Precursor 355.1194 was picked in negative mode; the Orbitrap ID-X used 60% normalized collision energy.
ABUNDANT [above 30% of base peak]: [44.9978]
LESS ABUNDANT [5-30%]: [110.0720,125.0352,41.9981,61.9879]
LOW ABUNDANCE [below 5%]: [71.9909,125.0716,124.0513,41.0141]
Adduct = [M+HCOO]-
Candidate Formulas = C12H18N6O2S (0.0 ppm), C10H20FN4O4P (+1.9 ppm), C20H14N4 (-2.1 ppm), C11H19F5O4 (+2.7 ppm), C17H23FS2 (-4.3 ppm); 19 CHNOPSFCl formulas within 5 ppm
Formula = C12H18N6O2S
Diagnostic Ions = 41.9981 = cyanate
Smiles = C(=O)(N1CCN(c2nc(C)ns2)CC1)C1(NC(N)=O)CC1
